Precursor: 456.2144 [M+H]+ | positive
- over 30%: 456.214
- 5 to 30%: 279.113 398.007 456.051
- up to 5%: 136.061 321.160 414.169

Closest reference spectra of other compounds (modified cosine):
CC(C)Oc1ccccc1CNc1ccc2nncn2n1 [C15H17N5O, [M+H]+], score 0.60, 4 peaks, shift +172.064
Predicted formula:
C25H25N7O2
Which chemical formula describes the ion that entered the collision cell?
C25H26N7O2+
Which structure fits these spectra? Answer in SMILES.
CC(Nc1ncnc(N)c1C#N)c1cc2cccc(-c3ccc(=O)n(C)c3)c2c(=O)n1C(C)C
Instrument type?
Orbitrap ID-X
CE:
NCE 20%
